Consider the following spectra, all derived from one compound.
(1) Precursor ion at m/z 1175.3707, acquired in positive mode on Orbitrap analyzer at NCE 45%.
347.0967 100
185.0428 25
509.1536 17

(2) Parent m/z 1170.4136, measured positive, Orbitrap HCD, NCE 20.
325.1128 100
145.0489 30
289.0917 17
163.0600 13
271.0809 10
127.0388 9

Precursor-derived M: 1152.3815 from 1175.3707 as [M+Na]+; 1152.3798 from 1170.4136 as [M+NH4]+.
1. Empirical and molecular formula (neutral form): C42H72O36
2. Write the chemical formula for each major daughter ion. from the [M+Na]+ precursor, 185.0428 C6H10NaO5+
3. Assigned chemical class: Organic oxygen compounds / Organooxygen compounds
4. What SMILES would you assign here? OCC1OC(OC2(COC3(COC4(COC5(COC6(COC7(CO)OC(CO)C(O)C7O)OC(CO)C(O)C6O)OC(CO)C(O)C5O)OC(CO)C(O)C4O)OC(CO)C(O)C3O)OC(CO)C(O)C2O)C(O)C(O)C1O
5. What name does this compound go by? 1-Kestoheptaose
